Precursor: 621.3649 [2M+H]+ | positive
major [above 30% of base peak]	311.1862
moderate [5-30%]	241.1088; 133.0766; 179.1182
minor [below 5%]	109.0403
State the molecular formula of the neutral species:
C18H22N4O
Annotated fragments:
311.1862 C18H23N4O+; 241.1088 C13H13N4O+; 179.1182 C10H15N2O+; 133.0766 C8H9N2+; 109.0403 C5H5N2O+
Enter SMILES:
CCC(CC)n1ncc(C(=O)Nc2ccccc2CC#N)c1C
Instrument:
Bruker timsTOF Pro 2
Which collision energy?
40 eV
Collision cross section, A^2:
251.3
